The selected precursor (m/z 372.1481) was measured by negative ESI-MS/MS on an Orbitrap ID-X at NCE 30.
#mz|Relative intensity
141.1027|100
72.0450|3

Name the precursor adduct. [M-H]-
From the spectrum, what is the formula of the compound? C20H24ClN3O2
Main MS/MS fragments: 141.1027 C7H13N2O-
Structural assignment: CNC(=O)C1CCCN(C(=O)NC(C)c2ccc(Cl)c3ccccc23)C1
Give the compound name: N1-[1-(4-chloronaphthalen-1-yl)ethyl]-N3-methylpiperidine-1,3-dicarboxamide
